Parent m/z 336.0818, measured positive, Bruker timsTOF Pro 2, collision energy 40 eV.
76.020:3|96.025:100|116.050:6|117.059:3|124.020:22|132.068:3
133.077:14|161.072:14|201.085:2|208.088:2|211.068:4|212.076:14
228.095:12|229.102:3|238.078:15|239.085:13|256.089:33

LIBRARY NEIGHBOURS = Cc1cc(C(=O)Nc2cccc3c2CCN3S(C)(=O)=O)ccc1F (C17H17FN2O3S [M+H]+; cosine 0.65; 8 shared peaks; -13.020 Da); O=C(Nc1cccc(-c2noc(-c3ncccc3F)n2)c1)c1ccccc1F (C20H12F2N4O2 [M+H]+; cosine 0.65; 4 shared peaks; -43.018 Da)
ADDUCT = [M+H]+
FORMULA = C15H14FN3O3S
PRECURSOR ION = C15H15FN3O3S+
FRAGMENTS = 256.089 C14H11FN3O+, 238.078 C14H9FN3+, 228.095 C13H11FN3+, 211.068 C13H8FN2+, 132.068 C8H8N2+, 124.020 C6H3FNO+, 96.025 C5H3FN+
GROUPS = amide, aniline nitrogen, sulfonamide, benzene ring, pyridine, aryl fluoride
SMILES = CS(=O)(=O)N1CCc2c(NC(=O)c3ccc(F)cn3)cccc21
NAME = 5-fluoro-N-(1-methanesulfonyl-2,3-dihydro-1H-indol-4-yl)pyridine-2-carboxamide
